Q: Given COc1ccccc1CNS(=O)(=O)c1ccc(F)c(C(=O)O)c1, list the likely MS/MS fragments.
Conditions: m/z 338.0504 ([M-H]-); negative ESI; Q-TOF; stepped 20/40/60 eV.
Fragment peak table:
high (over 30%): m/z 294.061
mid (5 to 30%): m/z 95.030	158.992	200.039
low (up to 5%): m/z 118.029	120.045
Ion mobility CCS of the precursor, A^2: 177.1
